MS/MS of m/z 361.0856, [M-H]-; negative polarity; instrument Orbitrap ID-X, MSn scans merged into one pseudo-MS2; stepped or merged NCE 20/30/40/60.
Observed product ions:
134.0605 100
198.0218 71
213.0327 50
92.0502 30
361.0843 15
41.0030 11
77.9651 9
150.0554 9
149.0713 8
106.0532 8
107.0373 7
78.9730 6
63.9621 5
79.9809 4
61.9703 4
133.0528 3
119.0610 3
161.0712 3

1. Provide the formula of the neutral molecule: C17H18N2O5S
2. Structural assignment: CC(=O)Nc1ccc(S(=O)(=O)NC(Cc2ccccc2)C(=O)O)cc1
